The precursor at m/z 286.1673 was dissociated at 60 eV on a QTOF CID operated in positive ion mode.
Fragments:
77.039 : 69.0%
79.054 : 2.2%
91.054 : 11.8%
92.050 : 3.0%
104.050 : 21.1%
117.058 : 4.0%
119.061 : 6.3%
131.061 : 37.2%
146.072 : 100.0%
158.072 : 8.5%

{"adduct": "[M+H]+", "candidate_formulas": "C12H20FN5O2 (-0.3 ppm), C15H19N5O (+3.7 ppm), C11H24FNO6 (+4.4 ppm), C14H23NO5 (+8.4 ppm); 14 CHNOPSFCl formulas within 10 ppm", "formula": "C15H19N5O", "diagnostic_ions": "77.039 = phenyl", "rdbe": "9", "smiles": "O=C(NCc1nncn1-c1ccccc1)NCC1CCC1"}
